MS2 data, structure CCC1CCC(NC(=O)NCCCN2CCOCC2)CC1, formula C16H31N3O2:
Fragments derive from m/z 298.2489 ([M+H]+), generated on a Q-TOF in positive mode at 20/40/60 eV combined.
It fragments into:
S [above 30% of base peak]: 171.1133 [C8H15N2O2+]; 298.2493 [C16H32N3O2+] | M [5-30%]: 100.0760 [C5H10NO+]; 101.0712 [C4H9N2O+]; 128.1073 [C7H14NO+]; 211.1808 [C12H23N2O+] | W [below 5%]: 73.0399 [C2H5N2O+]; 102.0916 [C5H12NO+]; 126.0919 [C7H12NO+]; 128.1436 [C8H18N+]; 145.1338 [C7H17N2O+]
Collision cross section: 178.9
